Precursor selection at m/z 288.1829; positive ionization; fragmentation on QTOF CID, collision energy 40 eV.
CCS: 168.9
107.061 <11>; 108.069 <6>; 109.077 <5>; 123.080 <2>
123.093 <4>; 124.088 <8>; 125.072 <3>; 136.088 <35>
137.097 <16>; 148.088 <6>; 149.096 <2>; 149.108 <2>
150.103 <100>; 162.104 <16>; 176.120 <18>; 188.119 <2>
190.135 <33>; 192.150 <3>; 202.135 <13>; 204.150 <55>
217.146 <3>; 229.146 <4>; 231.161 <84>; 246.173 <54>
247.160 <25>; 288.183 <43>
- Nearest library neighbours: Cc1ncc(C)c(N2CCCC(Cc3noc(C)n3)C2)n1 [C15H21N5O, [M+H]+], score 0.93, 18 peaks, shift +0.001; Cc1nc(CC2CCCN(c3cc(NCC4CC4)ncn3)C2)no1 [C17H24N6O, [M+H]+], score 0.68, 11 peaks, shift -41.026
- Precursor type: [M+H]+
- What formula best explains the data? C15H21N5O
- Precursor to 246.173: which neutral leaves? C2H2O
- Sum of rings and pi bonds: 8
- Structure, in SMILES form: Cc1cc(N2CCCC(Cc3noc(C)n3)C2)nc(C)n1
- Best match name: 2,4-dimethyl-6-{3-[(5-methyl-1,2,4-oxadiazol-3-yl)methyl]piperidin-1-yl}pyrimidine
